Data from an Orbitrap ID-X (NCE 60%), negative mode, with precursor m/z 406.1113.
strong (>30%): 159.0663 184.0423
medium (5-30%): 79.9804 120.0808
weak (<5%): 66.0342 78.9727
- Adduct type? [M+Cl]-
- What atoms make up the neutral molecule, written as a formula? C18H21N5O2S
- Annotation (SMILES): Cc1ccc(C)c(S(=O)(=O)NCCNc2ccc(-n3cccc3)nn2)c1
